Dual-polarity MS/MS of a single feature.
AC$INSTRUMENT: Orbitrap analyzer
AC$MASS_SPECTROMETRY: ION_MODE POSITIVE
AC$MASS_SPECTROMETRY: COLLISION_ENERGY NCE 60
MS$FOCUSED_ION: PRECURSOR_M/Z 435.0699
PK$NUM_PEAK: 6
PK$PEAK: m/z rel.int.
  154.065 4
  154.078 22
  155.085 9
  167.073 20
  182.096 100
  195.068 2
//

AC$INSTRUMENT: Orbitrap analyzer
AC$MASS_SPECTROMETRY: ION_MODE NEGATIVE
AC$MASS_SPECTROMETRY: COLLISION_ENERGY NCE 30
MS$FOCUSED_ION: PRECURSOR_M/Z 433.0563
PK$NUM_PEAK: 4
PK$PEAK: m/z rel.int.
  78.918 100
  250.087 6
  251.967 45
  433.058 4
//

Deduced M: 434.0626 from 435.0699 as [M+H]+, 434.0636 from 433.0563 as [M-H]-.
Provide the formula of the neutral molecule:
C23H19BrN2O2
Exercise: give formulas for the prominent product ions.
from the [M+H]+ precursor, 182.096 C13H12N+; 167.073 C12H9N+; 155.085 C12H11+; 154.078 C12H10+; 154.065 C11H8N+
Deduced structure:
O=C(Nc1ccccc1Br)C1CC(=O)N(c2ccc3c4c(cccc24)CC3)C1
